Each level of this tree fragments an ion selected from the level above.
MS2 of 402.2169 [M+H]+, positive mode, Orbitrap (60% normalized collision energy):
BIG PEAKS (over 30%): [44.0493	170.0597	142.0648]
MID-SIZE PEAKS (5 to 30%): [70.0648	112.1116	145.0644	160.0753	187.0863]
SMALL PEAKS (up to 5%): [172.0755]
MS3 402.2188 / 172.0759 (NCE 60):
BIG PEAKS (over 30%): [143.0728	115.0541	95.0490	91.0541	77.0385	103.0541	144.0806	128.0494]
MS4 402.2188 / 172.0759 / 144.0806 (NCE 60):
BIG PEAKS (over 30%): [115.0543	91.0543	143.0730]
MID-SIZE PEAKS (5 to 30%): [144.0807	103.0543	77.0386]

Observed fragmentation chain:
C25H28N3O2+, minus C14H18N2O gives C11H10NO+, minus CO gives C10H10N+
Empirical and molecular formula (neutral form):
C25H27N3O2
Compound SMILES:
C1CC2(CCN1C)CC(NC(=O)c1cc3ccccc3nc1C)c1ccccc1O2
